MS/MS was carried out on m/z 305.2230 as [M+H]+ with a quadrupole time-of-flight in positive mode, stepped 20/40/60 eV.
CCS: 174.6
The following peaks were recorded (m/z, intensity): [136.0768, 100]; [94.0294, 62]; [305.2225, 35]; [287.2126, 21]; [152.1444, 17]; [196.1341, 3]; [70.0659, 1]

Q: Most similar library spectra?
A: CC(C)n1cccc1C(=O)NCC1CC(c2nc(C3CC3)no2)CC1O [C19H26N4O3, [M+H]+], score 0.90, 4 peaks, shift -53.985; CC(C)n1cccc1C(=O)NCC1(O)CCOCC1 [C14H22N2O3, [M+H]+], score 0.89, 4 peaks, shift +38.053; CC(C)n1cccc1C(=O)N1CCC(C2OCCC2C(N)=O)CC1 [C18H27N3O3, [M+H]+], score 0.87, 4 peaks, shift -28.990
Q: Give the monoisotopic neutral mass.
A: 304.2151
Q: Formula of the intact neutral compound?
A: C18H28N2O2
Q: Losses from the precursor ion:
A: H2O (water) to 287.2126
Q: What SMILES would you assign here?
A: CC(C)n1cccc1C(=O)N1CCCC1C1CCCCC1O
Q: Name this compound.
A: 2-{1-[1-(propan-2-yl)-1H-pyrrole-2-carbonyl]pyrrolidin-2-yl}cyclohexan-1-ol
